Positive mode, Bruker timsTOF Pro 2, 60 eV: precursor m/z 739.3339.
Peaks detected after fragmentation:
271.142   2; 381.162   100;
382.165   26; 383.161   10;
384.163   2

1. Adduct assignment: [2M+Na]+
2. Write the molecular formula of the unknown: C20H26N2O2S
3. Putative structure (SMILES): s1cccc1C(C)NC(=O)CCNC(=O)c1ccc(C(C)(C)C)cc1
